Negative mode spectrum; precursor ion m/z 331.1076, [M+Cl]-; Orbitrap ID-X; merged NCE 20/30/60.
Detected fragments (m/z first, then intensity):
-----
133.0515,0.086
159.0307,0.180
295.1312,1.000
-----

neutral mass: 296.1386
formula: C15H16N6O
fragments: 295.1312 C15H15N6O-, 159.0307 C7H3N4O-, 133.0515 C6H5N4-
smiles: Cn1nc2c(c1C(=O)Nc1ccc3ncnn3c1)CCCC2
